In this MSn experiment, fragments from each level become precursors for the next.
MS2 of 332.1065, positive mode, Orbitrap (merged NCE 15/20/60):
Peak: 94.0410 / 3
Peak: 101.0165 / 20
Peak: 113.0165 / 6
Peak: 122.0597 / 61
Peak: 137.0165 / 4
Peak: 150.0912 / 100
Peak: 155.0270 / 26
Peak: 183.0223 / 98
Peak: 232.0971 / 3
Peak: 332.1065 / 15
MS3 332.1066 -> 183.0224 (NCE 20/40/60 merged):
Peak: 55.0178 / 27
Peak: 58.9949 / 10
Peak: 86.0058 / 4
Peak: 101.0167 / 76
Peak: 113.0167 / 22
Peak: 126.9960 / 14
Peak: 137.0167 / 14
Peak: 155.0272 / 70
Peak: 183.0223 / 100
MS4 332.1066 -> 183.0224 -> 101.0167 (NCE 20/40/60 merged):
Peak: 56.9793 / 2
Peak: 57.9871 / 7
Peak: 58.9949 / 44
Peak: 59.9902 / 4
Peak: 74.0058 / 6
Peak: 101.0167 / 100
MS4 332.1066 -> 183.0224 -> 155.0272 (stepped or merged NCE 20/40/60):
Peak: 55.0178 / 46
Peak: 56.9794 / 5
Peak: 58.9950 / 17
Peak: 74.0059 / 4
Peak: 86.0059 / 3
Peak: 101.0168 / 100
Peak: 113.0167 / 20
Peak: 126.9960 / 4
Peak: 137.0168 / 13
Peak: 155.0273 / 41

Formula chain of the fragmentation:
C16H18N3O3S+ -(C9H11NO)-> C7H7N2O2S+ -(C4H2O2)-> C3H5N2S+
C16H18N3O3S+ -(C9H11NO)-> C7H7N2O2S+ -(CO)-> C6H7N2OS+
1. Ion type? [M+H]+
2. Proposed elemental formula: C16H17N3O3S
3. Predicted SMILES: CCOc1ccc(N2CC(C(=O)Nc3nccs3)CC2=O)cc1
